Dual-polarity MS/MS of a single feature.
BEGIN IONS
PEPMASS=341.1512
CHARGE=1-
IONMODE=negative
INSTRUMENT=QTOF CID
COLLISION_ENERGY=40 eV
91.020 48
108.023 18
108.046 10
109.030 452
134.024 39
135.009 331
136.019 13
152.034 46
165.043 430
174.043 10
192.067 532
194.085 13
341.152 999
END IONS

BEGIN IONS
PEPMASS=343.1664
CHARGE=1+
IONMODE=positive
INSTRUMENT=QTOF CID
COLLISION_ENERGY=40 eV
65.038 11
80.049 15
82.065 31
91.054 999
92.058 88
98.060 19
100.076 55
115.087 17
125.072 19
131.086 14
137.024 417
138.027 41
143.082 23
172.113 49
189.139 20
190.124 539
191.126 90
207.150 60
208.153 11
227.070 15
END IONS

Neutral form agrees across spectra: 342.1585 from 341.1512 as [M-H]-; 342.1591 from 343.1664 as [M+H]+.
Question: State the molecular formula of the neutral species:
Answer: C19H22N2O4
Question: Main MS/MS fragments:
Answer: from the [M-H]- precursor, 192.067 C10H10NO3-, 165.043 C8H7NO3-, 135.009 C7H3O3-, 109.030 C6H5O2-, 91.020 C6H3O-
Question: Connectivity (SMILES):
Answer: O=C(NCC1CC(O)CN1Cc1ccccc1)c1ccc(O)cc1O
Question: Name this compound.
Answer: N-{[(2R,4R)-1-benzyl-4-hydroxypyrrolidin-2-yl]methyl}-2,4-dihydroxybenzamide
